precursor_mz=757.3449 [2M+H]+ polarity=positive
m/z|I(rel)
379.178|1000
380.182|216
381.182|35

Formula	C21H22N4O3
Precursor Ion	C42H45N8O6+
Instrument	Bruker timsTOF Pro 2
Collision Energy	20 eV
Ccs	270.3
